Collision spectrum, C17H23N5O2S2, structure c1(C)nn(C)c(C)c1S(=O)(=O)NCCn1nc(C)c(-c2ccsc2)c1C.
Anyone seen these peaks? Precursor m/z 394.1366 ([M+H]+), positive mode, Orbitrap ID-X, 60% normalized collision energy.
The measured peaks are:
over 30%: 111.0915, 191.0638 | 5 to 30%: 56.0494, 109.0105, 150.0362, 173.0380, 220.0906 | up to 5%: 125.0708
